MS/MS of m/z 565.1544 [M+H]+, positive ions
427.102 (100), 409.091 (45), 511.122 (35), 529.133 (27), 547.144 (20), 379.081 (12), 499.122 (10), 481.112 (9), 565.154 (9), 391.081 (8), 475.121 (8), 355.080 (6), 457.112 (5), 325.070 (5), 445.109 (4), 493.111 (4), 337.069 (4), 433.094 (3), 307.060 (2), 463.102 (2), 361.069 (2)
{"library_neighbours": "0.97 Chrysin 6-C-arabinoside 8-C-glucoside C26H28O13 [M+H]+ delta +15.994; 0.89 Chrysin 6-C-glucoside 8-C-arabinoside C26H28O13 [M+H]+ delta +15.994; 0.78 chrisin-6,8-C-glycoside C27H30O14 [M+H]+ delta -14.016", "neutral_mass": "564.1479", "formula": "C26H28O14", "fragments": "547.144 C26H27O13+, 529.133 C26H25O12+, 511.122 C26H23O11+, 427.102 C22H19O9+, 409.091 C22H17O8+", "neutral_losses": "H2O (water) to 547.144; H4O2 (two waters) to 529.133", "class": "Flavonoid glycosides", "np_class": "Shikimates and Phenylpropanoids / Flavonoids / Flavones", "smiles": "O=c1cc(-c2ccc(O)cc2)oc2c(C3OC(CO)C(O)C(O)C3O)c(O)c(C3OCC(O)C(O)C3O)c(O)c12", "name": "Vicenin-1", "reported_from": "Passiflora incarnata, Vicia faba, Vitex polygama and 37 more", "instrument": "Orbitrap ID-X", "collision_energy": "NCE 20"}
